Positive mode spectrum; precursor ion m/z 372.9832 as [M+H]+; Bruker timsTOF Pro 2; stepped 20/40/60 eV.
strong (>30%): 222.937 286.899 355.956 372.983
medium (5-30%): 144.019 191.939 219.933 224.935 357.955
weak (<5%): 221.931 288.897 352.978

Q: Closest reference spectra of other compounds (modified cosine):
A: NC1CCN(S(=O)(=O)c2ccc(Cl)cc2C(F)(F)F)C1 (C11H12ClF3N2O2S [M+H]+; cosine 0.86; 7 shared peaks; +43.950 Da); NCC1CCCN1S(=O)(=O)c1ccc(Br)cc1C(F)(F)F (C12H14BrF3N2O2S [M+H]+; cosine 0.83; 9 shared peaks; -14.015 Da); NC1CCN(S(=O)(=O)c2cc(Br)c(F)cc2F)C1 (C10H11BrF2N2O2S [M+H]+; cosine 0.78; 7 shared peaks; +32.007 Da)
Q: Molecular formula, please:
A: C11H12BrF3N2O2S
Q: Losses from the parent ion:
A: H3N (ammonia) to 355.956
Q: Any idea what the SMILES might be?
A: NC1CCN(S(=O)(=O)c2ccc(Br)cc2C(F)(F)F)C1
